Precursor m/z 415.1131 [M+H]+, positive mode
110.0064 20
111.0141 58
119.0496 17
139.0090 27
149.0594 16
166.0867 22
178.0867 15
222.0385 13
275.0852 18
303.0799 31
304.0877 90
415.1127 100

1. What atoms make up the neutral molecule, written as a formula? C21H19FN2O4S
2. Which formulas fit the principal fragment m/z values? 304.0877 C15H16N2O3S+, 303.0799 C15H15N2O3S+, 166.0867 C9H12NO2+, 139.0090 C6H5NOS+, 111.0141 C5H5NS+
3. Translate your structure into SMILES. O=C(Cc1csc(COc2ccc(F)cc2)n1)NCC1COc2ccccc2O1
4. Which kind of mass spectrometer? Bruker timsTOF Pro 2
5. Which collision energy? stepped 20/40/60 eV
6. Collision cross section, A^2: 192.5
